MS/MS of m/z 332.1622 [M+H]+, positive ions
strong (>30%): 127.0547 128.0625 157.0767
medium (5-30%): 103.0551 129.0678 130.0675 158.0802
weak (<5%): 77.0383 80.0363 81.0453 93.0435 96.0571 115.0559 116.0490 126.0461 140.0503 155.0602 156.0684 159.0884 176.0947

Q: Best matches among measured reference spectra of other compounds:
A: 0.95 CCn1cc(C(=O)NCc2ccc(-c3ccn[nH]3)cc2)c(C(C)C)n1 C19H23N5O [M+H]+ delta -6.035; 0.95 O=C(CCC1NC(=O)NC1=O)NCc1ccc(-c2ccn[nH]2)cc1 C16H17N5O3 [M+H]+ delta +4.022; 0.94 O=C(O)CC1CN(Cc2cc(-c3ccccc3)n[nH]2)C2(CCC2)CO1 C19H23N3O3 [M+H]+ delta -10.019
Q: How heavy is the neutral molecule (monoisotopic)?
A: 331.1545
Q: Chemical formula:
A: C18H17N7
Q: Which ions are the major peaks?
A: 176.0947 C8H10N5+; 157.0767 C10H9N2+; 77.0383 C6H5+
Q: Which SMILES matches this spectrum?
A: c1cc(-c2ccc(CNc3ccc4nnc(C5CC5)n4n3)cc2)[nH]n1
Q: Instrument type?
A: Bruker timsTOF Pro 2
Q: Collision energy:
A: 60 eV
Q: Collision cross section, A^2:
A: 185.6
